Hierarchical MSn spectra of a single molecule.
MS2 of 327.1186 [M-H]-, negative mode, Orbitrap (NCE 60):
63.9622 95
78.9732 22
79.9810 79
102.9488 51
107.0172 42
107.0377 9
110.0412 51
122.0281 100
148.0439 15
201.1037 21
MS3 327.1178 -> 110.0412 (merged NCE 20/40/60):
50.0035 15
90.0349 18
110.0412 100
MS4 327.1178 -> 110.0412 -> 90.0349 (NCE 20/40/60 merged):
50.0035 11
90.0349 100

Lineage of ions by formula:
C15H20FN2O3S- -(C9H15NO3S)-> C6H5FN- -(FH)-> C6H4N-
FORMULA: C15H21FN2O3S
SMILES: CCCS(=O)(=O)N1CCC(C(=O)Nc2ccccc2F)CC1
